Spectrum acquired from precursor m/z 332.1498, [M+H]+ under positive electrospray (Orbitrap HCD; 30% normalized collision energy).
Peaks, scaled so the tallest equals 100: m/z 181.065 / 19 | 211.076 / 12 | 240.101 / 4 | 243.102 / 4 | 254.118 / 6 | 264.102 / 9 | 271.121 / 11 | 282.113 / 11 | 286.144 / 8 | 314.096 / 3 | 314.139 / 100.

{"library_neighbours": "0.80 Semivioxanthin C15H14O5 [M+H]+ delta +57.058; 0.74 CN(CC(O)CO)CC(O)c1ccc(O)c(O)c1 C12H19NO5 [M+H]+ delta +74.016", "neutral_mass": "331.1420", "candidate_formulas": "C19H25NS2 (-1.0 ppm), C12H27Cl2N3O3 (-1.3 ppm), C18H21NO5 (+1.7 ppm); 21 CHNOPSFCl formulas within 5 ppm", "formula": "C18H21NO5", "fragments": "314.139 C18H20NO4+; 282.113 C17H16NO3+; 271.121 C16H17NO3+; 211.076 C14H11O2+; 181.065 C13H9O+", "class": "Amaryllidaceae alkaloids / Tazettine-type amaryllidaceae alkaloids", "np_class": "Alkaloids; Tyrosine alkaloids; Amarylidaceae alkaloids", "smiles": "COC1C=CC23c4cc5c(cc4COC2(O)CN(C)C3C1)OCO5", "name": "Tazettine", "main_family": "Amaryllidaceae"}
